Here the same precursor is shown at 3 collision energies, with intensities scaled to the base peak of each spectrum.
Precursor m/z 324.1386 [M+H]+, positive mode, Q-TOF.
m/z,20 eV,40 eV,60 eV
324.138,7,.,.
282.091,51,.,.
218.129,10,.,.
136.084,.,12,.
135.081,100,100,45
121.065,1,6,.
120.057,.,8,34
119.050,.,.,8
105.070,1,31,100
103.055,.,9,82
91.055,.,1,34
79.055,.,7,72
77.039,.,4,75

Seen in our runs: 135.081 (C9H11O+) tops the low-energy scan, 105.070 (C8H9+) tops the high-energy scan.
- Label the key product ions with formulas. 282.091 C12H16N3O3S+; 135.081 C9H11O+; 105.070 C8H9+; 103.055 C8H7+; 91.055 C7H7+; 79.055 C6H7+; 77.039 C6H5+
- State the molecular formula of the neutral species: C15H21N3O3S
- Predicted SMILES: COc1ccc(CCS(=O)(=O)c2nnc(C)n2C(C)C)cc1
